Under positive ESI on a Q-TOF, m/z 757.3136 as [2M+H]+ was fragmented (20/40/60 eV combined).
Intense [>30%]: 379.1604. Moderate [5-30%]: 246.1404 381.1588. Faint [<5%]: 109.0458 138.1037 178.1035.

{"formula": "C18H23FN4O2S", "smiles": "O=S(=O)(Cc1ccccc1F)N1CCCC1c1nnc2n1CCCCC2", "name": "1-[(2-fluorophenyl)methanesulfonyl]-2-{5H,6H,7H,8H,9H-[1,2,4]triazolo[4,3-a]azepin-3-yl}pyrrolidine"}
